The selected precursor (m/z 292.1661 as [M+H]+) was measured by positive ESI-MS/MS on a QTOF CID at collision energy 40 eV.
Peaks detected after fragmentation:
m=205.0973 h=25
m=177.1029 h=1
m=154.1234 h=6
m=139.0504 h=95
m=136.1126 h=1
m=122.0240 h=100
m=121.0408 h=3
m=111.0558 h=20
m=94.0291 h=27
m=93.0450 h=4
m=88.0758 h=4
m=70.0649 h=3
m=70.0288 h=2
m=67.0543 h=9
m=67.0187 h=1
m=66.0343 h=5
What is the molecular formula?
C15H21N3O3
SMILES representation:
O=C(NC1CCCC1N1CCC(O)C1)c1cc[nH]c(=O)c1
